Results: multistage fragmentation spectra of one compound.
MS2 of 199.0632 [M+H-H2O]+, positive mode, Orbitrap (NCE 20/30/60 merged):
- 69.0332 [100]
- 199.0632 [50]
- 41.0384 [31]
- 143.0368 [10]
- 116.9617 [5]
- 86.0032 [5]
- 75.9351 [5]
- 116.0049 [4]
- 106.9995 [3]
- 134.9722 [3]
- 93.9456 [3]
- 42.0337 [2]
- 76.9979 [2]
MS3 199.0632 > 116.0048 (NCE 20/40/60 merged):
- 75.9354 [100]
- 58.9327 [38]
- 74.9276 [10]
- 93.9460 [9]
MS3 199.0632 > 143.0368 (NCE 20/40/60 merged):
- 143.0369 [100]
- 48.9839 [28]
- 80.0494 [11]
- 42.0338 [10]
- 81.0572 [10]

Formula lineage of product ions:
C9H12ClN2O+ -(C3H4O)-> C6H8ClN2+
What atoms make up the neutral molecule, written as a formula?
C9H13ClN2O2
2D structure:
Cc1nn(CC(C)C(=O)O)c(C)c1Cl
